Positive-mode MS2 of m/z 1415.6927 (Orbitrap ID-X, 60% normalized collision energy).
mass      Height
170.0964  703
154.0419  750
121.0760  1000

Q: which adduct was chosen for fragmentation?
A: [M+H]+
Q: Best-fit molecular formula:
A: C72H95ClN14O14
Q: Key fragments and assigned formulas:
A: 121.0760 C7H9N2+
Q: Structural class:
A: Organic acids and derivatives > Carboxylic acids and derivatives > Amino acids, peptides, and analogues
Q: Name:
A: Abarelix
Q: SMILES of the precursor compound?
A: CC(=O)NC(Cc1ccc2ccccc2c1)C(=O)NC(Cc1ccc(Cl)cc1)C(=O)NC(Cc1cccnc1)C(=O)NC(CO)C(=O)N(C)C(Cc1ccc(O)cc1)C(=O)NC(CC(N)=O)C(=O)NC(CC(C)C)C(=O)NC(CCCCNC(C)C)C(=O)N1CCCC1C(=O)NC(C)C(N)=O
